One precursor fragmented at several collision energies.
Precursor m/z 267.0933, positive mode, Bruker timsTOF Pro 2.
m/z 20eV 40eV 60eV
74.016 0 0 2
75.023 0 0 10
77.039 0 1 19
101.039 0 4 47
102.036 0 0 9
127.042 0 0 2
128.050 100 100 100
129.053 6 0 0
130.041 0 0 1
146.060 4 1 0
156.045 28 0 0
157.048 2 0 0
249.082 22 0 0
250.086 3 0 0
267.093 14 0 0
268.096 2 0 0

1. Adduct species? [M+H]+
2. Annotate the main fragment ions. 249.082 C16H10FN2+, 156.045 C10H6NO+, 128.050 C9H6N+, 77.039 C6H5+, 75.023 C6H3+
3. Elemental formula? C16H11FN2O
4. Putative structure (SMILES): O=C(Nc1ccc(F)cc1)c1nccc2ccccc12
